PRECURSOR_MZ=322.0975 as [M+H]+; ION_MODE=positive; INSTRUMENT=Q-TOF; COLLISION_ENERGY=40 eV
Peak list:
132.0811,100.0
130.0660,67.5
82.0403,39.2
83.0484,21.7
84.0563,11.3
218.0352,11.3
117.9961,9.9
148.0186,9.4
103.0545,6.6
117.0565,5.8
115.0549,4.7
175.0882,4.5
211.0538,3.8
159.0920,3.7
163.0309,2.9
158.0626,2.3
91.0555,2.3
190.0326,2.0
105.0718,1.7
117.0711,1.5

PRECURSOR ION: C13H16N5O3S+
FRAGMENTS: 132.0811 C9H10N+, 130.0660 C9H8N+, 82.0403 C3H4N3+
DIAGNOSTIC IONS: 91.0555 = benzyl/tropylium
FORMULA: C13H15N5O3S
RDBE: 9
GROUPS: amide, sulfonamide, benzene ring
SMILES: Cn1nncc1S(=O)(=O)N1Cc2ccccc2CC1C(N)=O
NAME: (3S)-2-[(1-methyl-1H-1,2,3-triazol-5-yl)sulfonyl]-1,2,3,4-tetrahydroisoquinoline-3-carboxamide
